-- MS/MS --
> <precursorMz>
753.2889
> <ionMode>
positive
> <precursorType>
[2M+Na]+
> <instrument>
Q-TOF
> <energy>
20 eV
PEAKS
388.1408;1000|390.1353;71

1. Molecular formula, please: C18H24ClN3O3
